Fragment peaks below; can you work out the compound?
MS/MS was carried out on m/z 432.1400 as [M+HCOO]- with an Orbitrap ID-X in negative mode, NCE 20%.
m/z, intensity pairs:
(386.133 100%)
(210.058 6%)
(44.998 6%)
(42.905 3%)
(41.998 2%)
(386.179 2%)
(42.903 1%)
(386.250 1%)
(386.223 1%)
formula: C20H22FN3O2S
smiles: c1(-c2ccc(F)cc2)cc(C(=O)NCCC(CCO)c2cccs2)n(C)n1
